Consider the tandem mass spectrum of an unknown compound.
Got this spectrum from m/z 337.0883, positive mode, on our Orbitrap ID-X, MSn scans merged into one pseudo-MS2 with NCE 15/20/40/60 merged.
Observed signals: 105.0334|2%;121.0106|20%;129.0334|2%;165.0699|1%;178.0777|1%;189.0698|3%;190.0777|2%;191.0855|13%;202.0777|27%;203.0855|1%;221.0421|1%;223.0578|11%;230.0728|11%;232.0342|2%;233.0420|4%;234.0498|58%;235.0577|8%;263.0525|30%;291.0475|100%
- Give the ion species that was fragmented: [M+H]+
- Provide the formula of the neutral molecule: C20H16O3S
- Structure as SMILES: CCOC(=O)c1c(-c2ccccc2)cc(-c2ccccc2)sc1=O
